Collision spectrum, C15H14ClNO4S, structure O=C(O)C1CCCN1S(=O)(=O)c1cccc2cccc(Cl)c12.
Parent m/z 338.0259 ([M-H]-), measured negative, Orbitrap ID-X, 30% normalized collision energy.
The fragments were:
strong (>30%): 224.977 161.015
medium (5-30%): 205.005 177.010
